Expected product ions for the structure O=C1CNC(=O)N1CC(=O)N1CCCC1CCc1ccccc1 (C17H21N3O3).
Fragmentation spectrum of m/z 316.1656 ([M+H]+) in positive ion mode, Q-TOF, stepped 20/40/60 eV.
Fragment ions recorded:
tall [> 30 %]: 91.0546	113.0350	117.0703	176.1438	316.1659
medium [5–30 %]: 85.0400	115.0545	131.0857	141.0299	158.0567	159.1173
short [≤ 5 %]: 81.0701	105.0700	170.0567
